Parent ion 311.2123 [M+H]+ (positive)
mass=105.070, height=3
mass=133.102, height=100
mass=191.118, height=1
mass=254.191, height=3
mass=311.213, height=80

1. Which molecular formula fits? C20H26N2O
2. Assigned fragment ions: 133.102 C10H13+
3. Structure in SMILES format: CC(C)c1ccc(CN(C)C(=O)NCCc2ccccc2)cc1
4. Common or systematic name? 3-methyl-1-(2-phenylethyl)-3-{[4-(propan-2-yl)phenyl]methyl}urea
5. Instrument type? Bruker timsTOF Pro 2
6. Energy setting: 20 eV
7. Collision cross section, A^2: 176.7
